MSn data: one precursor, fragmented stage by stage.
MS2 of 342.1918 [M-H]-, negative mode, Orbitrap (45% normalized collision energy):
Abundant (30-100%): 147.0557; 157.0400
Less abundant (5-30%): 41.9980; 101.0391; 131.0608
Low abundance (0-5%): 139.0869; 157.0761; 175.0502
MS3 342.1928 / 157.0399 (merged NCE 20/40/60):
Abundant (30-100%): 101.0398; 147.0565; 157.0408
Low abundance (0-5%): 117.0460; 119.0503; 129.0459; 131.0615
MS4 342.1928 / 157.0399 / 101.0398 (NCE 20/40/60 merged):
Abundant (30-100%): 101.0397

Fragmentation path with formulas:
C18H24N5O2-, minus C9H19N3O gives C9H5N2O-, minus CN2O gives C8H5-
1. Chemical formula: C18H25N5O2
2. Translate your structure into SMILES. CN(C)C(=O)N1CCN(C(=O)Cc2[nH]nc3ccccc23)C(C)(C)C1
